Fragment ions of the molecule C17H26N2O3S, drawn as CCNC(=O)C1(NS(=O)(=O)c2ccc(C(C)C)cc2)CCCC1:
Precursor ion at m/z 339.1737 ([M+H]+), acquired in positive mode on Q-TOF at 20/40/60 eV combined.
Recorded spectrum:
72.0447 | 11 (C3H6NO+)
84.0810 | 81 (C5H10N+)
91.0549 | 69 (C7H7+)
95.0498 | 14 (C6H7O+)
104.0626 | 6 (C8H8+)
117.0708 | 11 (C9H9+)
119.0864 | 67 (C9H11+)
140.1077 | 79 (C8H14NO+)
147.0924 | 15
167.0530 | 9 (C9H11OS+)
183.0480 | 28 (C9H11O2S+)
200.0738 | 7 (C9H14NO2S+)
266.1211 | 100 (C14H20NO2S+)
268.1190 | 7
293.1683 | 9 (C16H25N2OS+)
339.1736 | 13 (C17H27N2O3S+)
